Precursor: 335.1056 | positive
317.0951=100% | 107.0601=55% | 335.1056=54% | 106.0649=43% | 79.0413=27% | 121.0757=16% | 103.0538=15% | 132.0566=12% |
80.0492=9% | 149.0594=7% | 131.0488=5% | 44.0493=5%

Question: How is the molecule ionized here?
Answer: [M+H]+
Question: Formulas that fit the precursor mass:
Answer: C19H14F4O (+0.7 ppm), C16H18N2O4S (-1.2 ppm), C10H19N6O3PS (+1.9 ppm), C13H16F2N2O6 (+2.0 ppm), C17H19FN2S2 (+2.9 ppm); 46 CHNOPSFCl formulas within 5 ppm
Question: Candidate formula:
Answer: C16H18N2O4S
Question: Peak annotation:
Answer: 317.0951 C16H17N2O3S+, 132.0566 C9H8O+, 121.0757 C7H9N2+, 107.0601 C6H7N2+, 106.0649 C7H8N+, 103.0538 C8H7+, 80.0492 C5H6N+, 79.0413 C5H5N+
Question: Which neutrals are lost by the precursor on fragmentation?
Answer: H2O (water) to 317.0951
Question: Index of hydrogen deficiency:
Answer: 9
Question: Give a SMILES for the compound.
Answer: CCc1ccc(S(=O)(=O)NC(C)c2cccnc2)cc1C(=O)O
Question: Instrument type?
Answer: Orbitrap ID-X, MSn scans merged into one pseudo-MS2
Question: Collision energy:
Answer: NCE 20/30/40/60 merged
